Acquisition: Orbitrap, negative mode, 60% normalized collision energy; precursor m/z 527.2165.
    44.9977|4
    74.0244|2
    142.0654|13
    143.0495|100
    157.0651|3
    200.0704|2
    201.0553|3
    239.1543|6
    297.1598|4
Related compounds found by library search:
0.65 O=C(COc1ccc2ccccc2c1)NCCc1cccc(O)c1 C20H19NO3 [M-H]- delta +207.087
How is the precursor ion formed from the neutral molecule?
[M+HCOO]-
Candidate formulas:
C30H33ClF2O (-1.0 ppm), C20H32Cl2N10 (-1.1 ppm), C17H38Cl2F2N6OS (+2.1 ppm), C14H34F3N8O3PS (+3.9 ppm), C30H30N2O4 (-4.7 ppm); 117 CHNOPSFCl formulas within 5 ppm
Formula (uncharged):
C30H30N2O4
For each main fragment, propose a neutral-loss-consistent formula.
297.1598 C18H21N2O2-; 239.1543 C16H19N2-; 143.0495 C10H7O-
What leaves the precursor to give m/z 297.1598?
C13H10O4
Assigned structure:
O=C(COc1ccc2ccccc2c1)NC1CCCCC1NC(=O)COc1ccc2ccccc2c1
